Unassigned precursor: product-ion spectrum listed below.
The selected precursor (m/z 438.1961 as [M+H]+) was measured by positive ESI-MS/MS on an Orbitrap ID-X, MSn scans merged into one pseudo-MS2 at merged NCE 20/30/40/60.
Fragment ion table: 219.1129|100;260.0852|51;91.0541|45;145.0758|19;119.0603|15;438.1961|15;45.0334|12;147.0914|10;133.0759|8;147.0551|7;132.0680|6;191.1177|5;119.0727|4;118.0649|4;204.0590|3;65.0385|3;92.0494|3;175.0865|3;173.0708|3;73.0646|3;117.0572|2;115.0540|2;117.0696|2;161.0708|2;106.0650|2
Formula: C23H27N5O2S
Smiles: CCn1c(Cc2ccccc2)nnc1SCC(=O)Nc1ccccc1N1CCOCC1
